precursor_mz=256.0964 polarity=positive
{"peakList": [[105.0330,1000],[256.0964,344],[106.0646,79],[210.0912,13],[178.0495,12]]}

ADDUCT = [M+H]+
FORMULA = C15H13NO3
PRECURSOR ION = C15H14NO3+
DIAGNOSTIC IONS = 105.0330 = benzoyl
CLASS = Organooxygen compounds / Carbonyl compounds
SMILES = O=C(c1ccccc1)c1ccc2n1CCC2C(=O)O
NAME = Ketorolac
INSTRUMENT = Orbitrap ID-X
COLLISION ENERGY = NCE 20%
